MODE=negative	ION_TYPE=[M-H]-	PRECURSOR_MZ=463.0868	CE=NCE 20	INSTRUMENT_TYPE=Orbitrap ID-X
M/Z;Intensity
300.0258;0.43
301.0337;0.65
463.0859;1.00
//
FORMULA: C21H20O12
CLASS: Flavonoid glycosides
NP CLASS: Shikimates and Phenylpropanoids; Flavonoids
SMILES: O=c1c(OC2OC(CO)C(O)C(O)C2O)c(-c2ccc(O)c(O)c2)oc2cc(O)cc(O)c12
REPORTED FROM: Hypericum perforatum, Malus pumila, Malus domestica, among others
